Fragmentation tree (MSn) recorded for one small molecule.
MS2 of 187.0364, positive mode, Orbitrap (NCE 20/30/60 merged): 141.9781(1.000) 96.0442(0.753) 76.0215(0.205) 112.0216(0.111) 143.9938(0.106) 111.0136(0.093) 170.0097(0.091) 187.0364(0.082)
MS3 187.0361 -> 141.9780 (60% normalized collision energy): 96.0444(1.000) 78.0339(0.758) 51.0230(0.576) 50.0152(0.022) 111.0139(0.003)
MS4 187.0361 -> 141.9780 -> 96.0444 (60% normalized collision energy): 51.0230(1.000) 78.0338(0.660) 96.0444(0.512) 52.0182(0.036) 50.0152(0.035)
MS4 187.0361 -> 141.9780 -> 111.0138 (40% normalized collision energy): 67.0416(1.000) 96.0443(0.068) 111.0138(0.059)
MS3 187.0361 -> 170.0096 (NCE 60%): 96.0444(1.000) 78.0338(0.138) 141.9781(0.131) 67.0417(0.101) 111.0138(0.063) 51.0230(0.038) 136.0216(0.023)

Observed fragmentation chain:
C7H11N2S2+ -(C2H7N)-> C5H4NS2+
C7H11N2S2+ -(H3N)-> C7H8NS2+
Which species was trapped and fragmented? [M+H]+. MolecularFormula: C7H10N2S2. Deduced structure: NCCSSc1ccccn1. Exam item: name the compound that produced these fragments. 2-(pyridin-2-yldisulfanyl)ethanamine.
